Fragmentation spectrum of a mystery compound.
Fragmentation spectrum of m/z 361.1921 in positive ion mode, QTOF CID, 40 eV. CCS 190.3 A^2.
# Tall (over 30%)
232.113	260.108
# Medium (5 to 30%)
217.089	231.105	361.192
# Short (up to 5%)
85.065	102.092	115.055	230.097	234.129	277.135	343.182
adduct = [M+H]+
formula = C23H24N2O2
smiles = Cc1nc2ccccc2c(-c2ccccc2)c1CC(=O)NCC1CCCO1
